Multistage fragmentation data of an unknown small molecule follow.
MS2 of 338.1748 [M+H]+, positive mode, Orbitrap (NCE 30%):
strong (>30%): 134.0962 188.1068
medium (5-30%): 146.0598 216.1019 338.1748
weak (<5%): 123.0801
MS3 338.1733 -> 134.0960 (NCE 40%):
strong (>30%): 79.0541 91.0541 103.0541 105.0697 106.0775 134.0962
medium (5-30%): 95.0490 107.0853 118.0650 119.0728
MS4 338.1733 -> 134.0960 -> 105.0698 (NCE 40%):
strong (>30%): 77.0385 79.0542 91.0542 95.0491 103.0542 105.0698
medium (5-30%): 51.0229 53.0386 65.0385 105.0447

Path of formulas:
C21H24NO3+ -(C12H12O3)-> C9H12N+ -(CH3N)-> C8H9+
Best-fit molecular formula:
C21H23NO3
Propose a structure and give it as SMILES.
Cc1ccc(OC(=O)C2CC(=O)N(c3ccc(C)c(C)c3)C2)cc1C
Compound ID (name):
3,4-dimethylphenyl 1-(3,4-dimethylphenyl)-5-oxo-3-pyrrolidinecarboxylate
